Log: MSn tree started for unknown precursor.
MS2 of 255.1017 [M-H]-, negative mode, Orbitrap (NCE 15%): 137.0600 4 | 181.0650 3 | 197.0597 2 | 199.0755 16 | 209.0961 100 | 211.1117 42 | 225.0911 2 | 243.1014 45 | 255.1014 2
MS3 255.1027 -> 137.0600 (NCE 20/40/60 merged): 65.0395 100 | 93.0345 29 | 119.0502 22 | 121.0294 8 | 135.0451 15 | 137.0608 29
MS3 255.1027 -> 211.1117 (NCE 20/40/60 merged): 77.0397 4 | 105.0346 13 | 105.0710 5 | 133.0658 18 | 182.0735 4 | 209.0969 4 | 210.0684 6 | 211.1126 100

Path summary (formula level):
C16H15O3- -(C8H6O)-> C8H9O2-
C16H15O3- -(CO2)-> C15H15O-
Based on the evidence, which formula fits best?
C16H16O3
Translate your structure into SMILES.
c1(C(O)c2ccccc2)cccc(C(C)C(=O)O)c1
